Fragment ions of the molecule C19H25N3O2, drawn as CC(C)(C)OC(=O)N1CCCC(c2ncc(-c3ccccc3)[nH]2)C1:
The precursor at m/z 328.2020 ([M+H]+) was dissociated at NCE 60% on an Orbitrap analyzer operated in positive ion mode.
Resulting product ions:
57.0698 ... 5 (C4H9+); 70.0650 ... 30 (C4H8N+); 84.0807 ... 8 (C5H10N+); 118.0651 ... 10 (C8H8N+); 145.0760 ... 6 (C9H9N2+); 157.0761 ... 9 (C10H9N2+); 158.0839 ... 4 (C10H10N2+); 159.0916 ... 54 (C10H11N2+); 171.0917 ... 100 (C11H11N2+); 197.1075 ... 6 (C13H13N2+); 198.1153 ... 4 (C13H14N2+); 199.1230 ... 77 (C13H15N2+); 211.1233 ... 9 (C14H15N2+); 226.1343 ... 5 (C14H16N3+); 228.1498 ... 78 (C14H18N3+); 254.1291 ... 25 (C15H16N3O+)
